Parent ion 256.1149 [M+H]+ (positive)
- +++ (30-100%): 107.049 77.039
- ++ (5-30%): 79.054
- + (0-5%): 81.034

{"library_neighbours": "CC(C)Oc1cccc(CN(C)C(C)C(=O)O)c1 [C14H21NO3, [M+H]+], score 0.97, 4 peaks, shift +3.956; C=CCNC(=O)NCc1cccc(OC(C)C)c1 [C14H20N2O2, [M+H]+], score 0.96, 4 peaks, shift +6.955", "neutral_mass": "255.1071", "candidate_formulas": "C13H15F2NO2 (+2.1 ppm), C7H17N3O7 (+3.8 ppm), C8H16ClF2N5 (+5.5 ppm); 15 CHNOPSFCl formulas within 10 ppm", "formula": "C13H15F2NO2", "diagnostic_ions": "77.039 = phenyl", "name": "rac-(1R,3S)-2,2-difluoro-N-[(3-hydroxyphenyl)methyl]-N,3-dimethylcyclopropane-1-carboxamide", "smiles": "C1(C(=O)N(C)Cc2cccc(O)c2)C(C)C1(F)F", "instrument": "Bruker timsTOF Pro 2", "collision_energy": "60 eV", "ccs": "153.3"}
